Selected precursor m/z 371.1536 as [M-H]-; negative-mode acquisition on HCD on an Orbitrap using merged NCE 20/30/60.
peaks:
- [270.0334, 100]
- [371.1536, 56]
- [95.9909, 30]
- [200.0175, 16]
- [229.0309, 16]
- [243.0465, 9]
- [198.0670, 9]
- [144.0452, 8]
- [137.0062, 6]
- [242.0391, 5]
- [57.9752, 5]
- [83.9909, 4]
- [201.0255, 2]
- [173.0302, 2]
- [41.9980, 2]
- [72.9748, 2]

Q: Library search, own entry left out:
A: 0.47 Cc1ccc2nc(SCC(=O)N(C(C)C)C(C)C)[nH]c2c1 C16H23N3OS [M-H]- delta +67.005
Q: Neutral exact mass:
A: 372.1620
Q: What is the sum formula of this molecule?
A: C19H24N4O2S
Q: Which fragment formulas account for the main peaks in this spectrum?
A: 270.0334 C13H8N3O2S-, 242.0391 C12H8N3OS-, 198.0670 C11H8N3O-, 95.9909 C4H2NS-
Q: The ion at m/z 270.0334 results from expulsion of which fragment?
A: C6H15N
Q: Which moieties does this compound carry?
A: amide, thioether, benzene ring
Q: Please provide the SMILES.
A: c1(C(=O)Nc2ccc(SCC(=O)N(C(C)C)C(C)C)nn2)ccccc1
